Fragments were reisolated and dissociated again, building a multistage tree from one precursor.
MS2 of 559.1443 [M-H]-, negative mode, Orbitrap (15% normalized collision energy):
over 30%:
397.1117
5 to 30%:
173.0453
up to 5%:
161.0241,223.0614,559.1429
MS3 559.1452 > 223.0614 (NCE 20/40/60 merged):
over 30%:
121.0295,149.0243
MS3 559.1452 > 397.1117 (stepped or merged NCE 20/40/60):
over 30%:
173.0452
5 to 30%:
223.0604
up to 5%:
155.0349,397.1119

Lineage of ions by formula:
C27H27O13- -(C16H16O8)-> C11H11O5-
C27H27O13- -(C9H6O3)-> C18H21O10-
1. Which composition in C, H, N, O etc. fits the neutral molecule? C27H28O13
2. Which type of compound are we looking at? Organic oxygen compounds > Organooxygen compounds > Alcohols and polyols
3. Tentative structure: COc1cc(C=CC(=O)OC2C(O)CC(O)(C(=O)O)CC2OC(=O)C=Cc2ccc(O)c(O)c2)cc(OC)c1O
4. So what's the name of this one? 5-O-caffeoyl-4-O-sinapoylquinic acid
5. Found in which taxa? Gardenia jasminoides
